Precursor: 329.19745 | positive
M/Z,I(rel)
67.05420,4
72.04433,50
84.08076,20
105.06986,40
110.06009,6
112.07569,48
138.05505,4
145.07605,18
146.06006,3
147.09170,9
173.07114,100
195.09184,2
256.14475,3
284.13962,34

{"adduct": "[M+H]+", "neutral_mass": "328.1899", "candidate_formulas": "C18H24N4O2 (+0.8 ppm), C10H28N6O4S (+2.7 ppm), C17H29ClN2O2 (-4.8 ppm), C17H28O6 (+4.8 ppm); 16 CHNOPSFCl formulas within 5 ppm", "formula": "C18H24N4O2", "precursor_ion": "C18H25N4O2+", "fragments": "173.07114 C10H9N2O+, 112.07569 C6H10NO+, 72.04433 C3H6NO+", "smiles": "Cc1ccccc1Cc1noc(C2CCN(C(=O)N(C)C)CC2)n1", "instrument": "Orbitrap ID-X", "collision_energy": "NCE 30%"}
